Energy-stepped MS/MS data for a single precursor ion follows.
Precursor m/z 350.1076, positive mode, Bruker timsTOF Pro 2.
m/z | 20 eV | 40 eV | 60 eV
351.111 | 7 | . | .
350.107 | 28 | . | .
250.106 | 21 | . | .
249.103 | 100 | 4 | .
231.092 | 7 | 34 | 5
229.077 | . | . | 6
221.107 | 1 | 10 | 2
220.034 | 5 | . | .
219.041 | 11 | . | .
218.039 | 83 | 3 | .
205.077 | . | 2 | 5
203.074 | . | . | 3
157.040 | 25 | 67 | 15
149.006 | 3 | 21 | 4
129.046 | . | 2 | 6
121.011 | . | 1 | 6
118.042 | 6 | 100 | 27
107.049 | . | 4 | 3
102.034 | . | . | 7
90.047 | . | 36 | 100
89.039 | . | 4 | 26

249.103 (C16H13N2O+) rules the low-energy spectrum, and 90.047 (C7H6+) rules the high-energy one.
Question: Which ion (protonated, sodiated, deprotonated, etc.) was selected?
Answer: [M+H]+
Question: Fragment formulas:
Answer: 249.103 C16H13N2O+; 231.092 C16H11N2+; 221.107 C15H13N2+; 218.039 C10H8N3OS+; 157.040 C9H5N2O+; 149.006 C8H5OS+; 90.047 C7H6+; 89.039 C7H5+
Question: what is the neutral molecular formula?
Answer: C18H15N5OS
Question: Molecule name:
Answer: N-(5-cyano-2-methylphenyl)-4-[(4H-1,2,4-triazol-3-ylsulfanyl)methyl]benzamide
Question: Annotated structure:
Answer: Cc1ccc(C#N)cc1NC(=O)c1ccc(CSc2nnc[nH]2)cc1
